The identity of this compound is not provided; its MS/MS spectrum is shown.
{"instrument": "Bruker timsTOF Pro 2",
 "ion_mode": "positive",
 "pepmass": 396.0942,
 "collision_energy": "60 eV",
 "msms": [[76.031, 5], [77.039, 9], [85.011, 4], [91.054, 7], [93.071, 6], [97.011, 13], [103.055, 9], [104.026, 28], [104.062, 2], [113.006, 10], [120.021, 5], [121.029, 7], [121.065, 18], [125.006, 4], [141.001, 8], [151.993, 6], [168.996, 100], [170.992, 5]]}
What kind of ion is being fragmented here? [M+H]+
Anyone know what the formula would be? C18H21NO5S2
Translate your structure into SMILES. CCS(=O)(=O)c1ccccc1C(=O)NC(C)c1ccc(S(C)(=O)=O)cc1
